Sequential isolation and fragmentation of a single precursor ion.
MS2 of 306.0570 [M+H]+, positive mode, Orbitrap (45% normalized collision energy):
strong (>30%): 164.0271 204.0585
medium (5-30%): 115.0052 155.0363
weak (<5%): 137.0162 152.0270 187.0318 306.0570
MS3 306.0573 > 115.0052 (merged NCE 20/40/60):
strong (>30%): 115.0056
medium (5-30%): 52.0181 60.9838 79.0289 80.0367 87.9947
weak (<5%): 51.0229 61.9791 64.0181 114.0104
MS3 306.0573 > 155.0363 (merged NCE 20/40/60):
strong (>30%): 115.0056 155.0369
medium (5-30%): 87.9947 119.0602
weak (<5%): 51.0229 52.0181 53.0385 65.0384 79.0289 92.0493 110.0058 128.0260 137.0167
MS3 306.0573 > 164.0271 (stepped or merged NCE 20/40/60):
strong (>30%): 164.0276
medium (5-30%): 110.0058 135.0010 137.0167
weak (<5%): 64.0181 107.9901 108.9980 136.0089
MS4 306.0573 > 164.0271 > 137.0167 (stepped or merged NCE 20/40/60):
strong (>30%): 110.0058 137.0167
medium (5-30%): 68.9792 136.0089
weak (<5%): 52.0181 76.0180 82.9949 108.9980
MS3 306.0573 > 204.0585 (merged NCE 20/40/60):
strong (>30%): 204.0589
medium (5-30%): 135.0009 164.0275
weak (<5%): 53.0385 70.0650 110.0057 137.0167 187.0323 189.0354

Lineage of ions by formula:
C13H13ClN5S+ -(C9H9N3S)-> C4H4ClN2+
C13H13ClN5S+ -(C6H5N3S)-> C7H8ClN2+
C13H13ClN5S+ -(C6H7ClN2)-> C7H6N3S+ -(CHN)-> C6H5N2S+
C13H13ClN5S+ -(C3H3ClN2)-> C10H10N3S+
Formula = C13H12ClN5S
Smiles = Clc1cnn(CC2CN(c3ncnc4ccsc34)C2)c1
